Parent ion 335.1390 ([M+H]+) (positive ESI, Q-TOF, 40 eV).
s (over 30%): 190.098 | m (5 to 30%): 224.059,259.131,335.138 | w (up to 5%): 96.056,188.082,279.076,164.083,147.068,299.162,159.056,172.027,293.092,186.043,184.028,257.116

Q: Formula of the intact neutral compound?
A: C15H19ClN6O
Q: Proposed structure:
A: Cn1ncc(N2CCC(c3nncn3C3CC3)CC2)c(Cl)c1=O
